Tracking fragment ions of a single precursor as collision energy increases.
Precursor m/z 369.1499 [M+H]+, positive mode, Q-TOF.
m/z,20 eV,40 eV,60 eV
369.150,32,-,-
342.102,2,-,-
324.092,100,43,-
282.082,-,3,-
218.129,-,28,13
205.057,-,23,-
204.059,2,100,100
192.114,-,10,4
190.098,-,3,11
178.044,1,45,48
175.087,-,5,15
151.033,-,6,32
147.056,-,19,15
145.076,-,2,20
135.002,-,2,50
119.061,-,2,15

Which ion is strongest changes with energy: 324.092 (C16H14N5OS+) at the low end, 204.059 (C10H10N3S+) at the high end.
{"formula": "C18H20N6OS", "smiles": "CCNC(=O)c1ccc(N2CCN(c3ncnc4sccc34)CC2)nc1"}
